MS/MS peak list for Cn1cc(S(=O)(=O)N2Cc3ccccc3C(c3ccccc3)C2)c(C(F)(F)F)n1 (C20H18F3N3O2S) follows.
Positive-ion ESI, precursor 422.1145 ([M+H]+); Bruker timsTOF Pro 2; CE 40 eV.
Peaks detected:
**tall (30-100%)** 115.0546,178.0784,193.1020
**medium (5-30%)** 91.0545,130.0658,165.0705,180.0930,191.0859,192.0931,208.1130,212.9947
CCS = 181.8
